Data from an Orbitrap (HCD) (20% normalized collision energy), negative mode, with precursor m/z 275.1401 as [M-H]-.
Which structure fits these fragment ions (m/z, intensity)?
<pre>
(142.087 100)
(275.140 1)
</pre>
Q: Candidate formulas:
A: C15H20N2O3 (-0.1 ppm), C13H22F2N2S (+0.7 ppm), C8H20N8OS (-2.5 ppm), C10H20F4N2O2 (+4.7 ppm); 7 CHNOPSFCl formulas within 5 ppm
Q: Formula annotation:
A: C15H20N2O3
Q: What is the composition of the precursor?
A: C15H19N2O3-
Q: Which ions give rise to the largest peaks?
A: 142.087 C7H12NO2-
Q: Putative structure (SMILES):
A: Cc1cccc(NC(=O)N2CCCC(CC(=O)O)C2)c1
